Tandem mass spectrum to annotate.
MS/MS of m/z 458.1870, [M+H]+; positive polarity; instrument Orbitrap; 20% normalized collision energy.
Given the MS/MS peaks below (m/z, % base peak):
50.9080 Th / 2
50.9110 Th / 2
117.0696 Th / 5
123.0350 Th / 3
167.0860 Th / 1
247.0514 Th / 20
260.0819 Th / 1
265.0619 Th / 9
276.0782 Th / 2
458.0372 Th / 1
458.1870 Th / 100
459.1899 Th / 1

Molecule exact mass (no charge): 457.1802
Precursor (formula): C27H25FN3O3+
Main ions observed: 265.0619 C15H9N2O3+; 247.0514 C12H8FN2O3+; 117.0696 C9H9+
Which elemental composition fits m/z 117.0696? C9H9+
Assigned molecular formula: C27H24FN3O3
Does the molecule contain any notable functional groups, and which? amide, methoxy, benzene ring, aryl fluoride
Predicted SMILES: COc1cc(=O)n(-c2ccc(F)cc2)nc1C(=O)NCCC(c1ccccc1)c1ccccc1
